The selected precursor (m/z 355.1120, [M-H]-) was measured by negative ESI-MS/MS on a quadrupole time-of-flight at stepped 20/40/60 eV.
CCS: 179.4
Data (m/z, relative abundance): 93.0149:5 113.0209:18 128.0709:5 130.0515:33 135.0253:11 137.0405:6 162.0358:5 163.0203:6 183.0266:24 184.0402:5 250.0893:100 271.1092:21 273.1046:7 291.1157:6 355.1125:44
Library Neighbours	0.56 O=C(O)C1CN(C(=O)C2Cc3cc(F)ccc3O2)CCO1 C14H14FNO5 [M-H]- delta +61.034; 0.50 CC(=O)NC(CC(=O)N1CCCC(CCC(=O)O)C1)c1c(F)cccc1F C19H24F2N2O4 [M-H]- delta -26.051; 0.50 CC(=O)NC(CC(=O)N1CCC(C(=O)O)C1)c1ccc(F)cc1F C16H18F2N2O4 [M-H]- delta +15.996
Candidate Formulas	C12H20N8OS2 (-2.5 ppm), C16H18F2N2O5 (+2.5 ppm), C12H17FN8O2S (+3.8 ppm), C16H19ClF2N4O (-6.4 ppm); 100 CHNOPSFCl formulas within 10 ppm
Formula	C16H18F2N2O5
Fragments	271.1092 C15H15N2O3-, 130.0515 C5H8NO3-, 113.0209 C6H3F2-
Smiles	C1COCC(C(=O)O)N1C(=O)CC(NC(C)=O)c1c(F)cccc1F
